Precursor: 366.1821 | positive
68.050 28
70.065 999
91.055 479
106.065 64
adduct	[M+H]+
candidate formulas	C21H23N3O3 (+2.4 ppm), C12H28N7O2PS (-4.0 ppm), C18H27ClF3NO (+4.1 ppm), C14H28N3O6P (+8.9 ppm); 54 CHNOPSFCl formulas within 10 ppm
formula	C21H23N3O3
fragments	106.065 C7H8N+, 91.055 C7H7+, 70.065 C4H8N+
smiles	NC(=O)c1ccc(CNC(=O)C2CCCN2C(=O)Cc2ccccc2)cc1
instrument	Bruker timsTOF Pro 2
collision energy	60 eV
ccs	178.4
